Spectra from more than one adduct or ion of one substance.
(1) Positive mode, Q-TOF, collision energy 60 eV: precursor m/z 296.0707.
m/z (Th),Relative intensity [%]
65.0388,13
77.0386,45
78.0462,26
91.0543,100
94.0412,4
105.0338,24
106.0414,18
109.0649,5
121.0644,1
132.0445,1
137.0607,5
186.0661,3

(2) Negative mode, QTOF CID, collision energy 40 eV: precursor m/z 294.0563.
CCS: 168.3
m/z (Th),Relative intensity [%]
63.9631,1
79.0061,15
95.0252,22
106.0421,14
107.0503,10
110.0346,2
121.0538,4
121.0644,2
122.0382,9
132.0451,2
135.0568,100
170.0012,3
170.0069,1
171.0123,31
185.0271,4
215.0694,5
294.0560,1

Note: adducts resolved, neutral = 295.0634 from 296.0707 as [M+H]+, 295.0636 from 294.0563 as [M-H]-.
Q: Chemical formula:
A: C12H13N3O4S
Q: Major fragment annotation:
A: from the [M-H]- precursor, 185.0271 C8H9O3S-; 171.0123 C7H7O3S-; 107.0503 C7H7O-; 95.0252 C4H3N2O-; 79.0061 C4HNO-
Q: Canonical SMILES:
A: c1(O)ccc(NS(=O)(=O)c2ccc(OC)c(C)c2)nn1
